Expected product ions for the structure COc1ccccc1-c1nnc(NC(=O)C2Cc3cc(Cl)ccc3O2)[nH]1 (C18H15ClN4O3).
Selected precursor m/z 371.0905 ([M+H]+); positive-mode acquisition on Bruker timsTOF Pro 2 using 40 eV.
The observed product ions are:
S [30-100%]:
125.0158 / 176.0700 / 191.0933 / 217.0727
M [5-30%]:
153.0103 / 201.0774 / 202.0490 / 343.0966
CCS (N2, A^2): 191.7
